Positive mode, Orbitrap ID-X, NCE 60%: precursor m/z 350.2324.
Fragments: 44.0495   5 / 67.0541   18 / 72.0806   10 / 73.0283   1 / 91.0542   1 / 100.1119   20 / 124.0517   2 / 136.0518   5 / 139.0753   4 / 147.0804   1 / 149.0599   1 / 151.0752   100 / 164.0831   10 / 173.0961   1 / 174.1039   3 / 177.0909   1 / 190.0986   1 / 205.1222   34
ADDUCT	[M+H]+
CANDIDATE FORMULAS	C20H31NO4 (-0.5 ppm), C15H32ClN5O2 (+1.9 ppm), C17H32FNO5 (-3.8 ppm), C13H28F5N5 (-3.9 ppm), C21H27N5 (-4.4 ppm); 10 CHNOPSFCl formulas within 5 ppm
FORMULA	C20H31NO4
SMILES	CCN(CC)CCOC(=O)C1(c2ccc(OC)c(OC)c2)CCCC1
